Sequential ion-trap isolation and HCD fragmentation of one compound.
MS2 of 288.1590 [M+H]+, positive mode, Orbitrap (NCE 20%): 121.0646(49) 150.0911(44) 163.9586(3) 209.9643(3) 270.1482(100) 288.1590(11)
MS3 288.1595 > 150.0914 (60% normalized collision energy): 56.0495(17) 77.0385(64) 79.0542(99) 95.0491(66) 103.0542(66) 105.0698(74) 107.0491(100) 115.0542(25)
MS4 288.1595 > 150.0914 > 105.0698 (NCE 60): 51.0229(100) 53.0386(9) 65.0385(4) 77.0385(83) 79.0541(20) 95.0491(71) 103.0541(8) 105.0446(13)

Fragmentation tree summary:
C17H22NO3+ -(C8H10O2)-> C9H12NO+ -(CH3NO)-> C8H9+
Question: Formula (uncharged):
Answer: C17H21NO3
Question: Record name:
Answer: ritodrine
Question: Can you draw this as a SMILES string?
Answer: CC(NCCc1ccc(O)cc1)C(O)c1ccc(O)cc1
